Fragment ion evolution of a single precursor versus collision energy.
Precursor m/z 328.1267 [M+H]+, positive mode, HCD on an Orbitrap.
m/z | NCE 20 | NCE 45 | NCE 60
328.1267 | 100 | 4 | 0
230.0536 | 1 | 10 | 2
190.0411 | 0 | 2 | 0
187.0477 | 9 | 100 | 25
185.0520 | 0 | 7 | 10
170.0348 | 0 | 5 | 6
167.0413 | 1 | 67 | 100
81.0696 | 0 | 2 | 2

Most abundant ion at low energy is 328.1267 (C15H17F3N3O2+); at high energy it is 167.0413 (C8H5F2N2+).
Q: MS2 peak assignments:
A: 187.0477 C8H6F3N2+; 167.0413 C8H5F2N2+
Q: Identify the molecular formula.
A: C15H16F3N3O2
Q: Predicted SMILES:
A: O=C(NC1CCC(O)CC1)c1c(C(F)(F)F)nc2ccccn12
